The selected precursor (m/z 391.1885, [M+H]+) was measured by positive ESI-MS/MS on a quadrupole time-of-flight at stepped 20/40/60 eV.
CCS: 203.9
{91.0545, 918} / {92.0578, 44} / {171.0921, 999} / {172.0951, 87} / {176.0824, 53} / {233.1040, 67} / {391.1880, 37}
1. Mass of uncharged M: 390.1804
2. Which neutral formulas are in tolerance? C21H22N6O2 (+2.0 ppm), C12H29Cl2FN8O (-3.4 ppm), C11H28F2N8OS2 (+4.3 ppm); 103 CHNOPSFCl formulas within 10 ppm
3. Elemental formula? C21H22N6O2
4. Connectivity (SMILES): O=C1CN(c2ccnc(C(=O)NCc3ccc(Cn4ccnc4)cc3)c2)CCN1
